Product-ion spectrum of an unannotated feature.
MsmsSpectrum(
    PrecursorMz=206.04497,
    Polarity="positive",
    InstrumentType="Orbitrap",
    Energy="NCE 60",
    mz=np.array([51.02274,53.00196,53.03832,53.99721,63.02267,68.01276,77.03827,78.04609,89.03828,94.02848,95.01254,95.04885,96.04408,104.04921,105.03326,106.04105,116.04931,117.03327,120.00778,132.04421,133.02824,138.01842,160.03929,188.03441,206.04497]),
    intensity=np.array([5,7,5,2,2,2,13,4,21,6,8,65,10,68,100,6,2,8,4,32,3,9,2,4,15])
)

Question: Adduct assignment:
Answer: [M+H]+
Question: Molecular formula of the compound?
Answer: C10H7NO4
Question: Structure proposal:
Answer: O=C(O)c1ccc(-c2ccco2)[nH]c1=O
